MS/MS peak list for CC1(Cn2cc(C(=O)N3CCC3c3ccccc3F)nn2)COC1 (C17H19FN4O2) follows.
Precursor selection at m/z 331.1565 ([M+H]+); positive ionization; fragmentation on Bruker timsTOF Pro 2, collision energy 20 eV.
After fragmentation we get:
#Ion m/z	relative abundance	ion
125.046	2
135.061	100	C9H8F+
180.078	13	C8H10N3O2+
209.104	68	C9H13N4O2+
331.157	9	C17H20FN4O2+
Collision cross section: 180.4
